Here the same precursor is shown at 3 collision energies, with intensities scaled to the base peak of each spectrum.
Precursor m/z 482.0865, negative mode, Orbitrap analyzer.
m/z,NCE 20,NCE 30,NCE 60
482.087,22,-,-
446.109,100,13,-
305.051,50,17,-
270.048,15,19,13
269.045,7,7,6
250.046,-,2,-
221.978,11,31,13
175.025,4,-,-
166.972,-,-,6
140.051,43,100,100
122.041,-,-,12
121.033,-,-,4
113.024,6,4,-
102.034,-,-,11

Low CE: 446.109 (C22H22ClFN3O2S-) most intense. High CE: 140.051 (C7H7FNO-) most intense.
Question: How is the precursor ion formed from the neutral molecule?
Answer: [M+Cl]-
Question: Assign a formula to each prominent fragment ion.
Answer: 446.109 C22H22ClFN3O2S-; 140.051 C7H7FNO-; 122.041 C7H5FN-; 102.034 C7H4N-
Question: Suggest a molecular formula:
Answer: C22H23ClFN3O2S
Question: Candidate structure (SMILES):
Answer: c1(NC(=O)NCc2sc(C(C)(C)C)nc2-c2cccc(Cl)c2)ccc(CO)c(F)c1
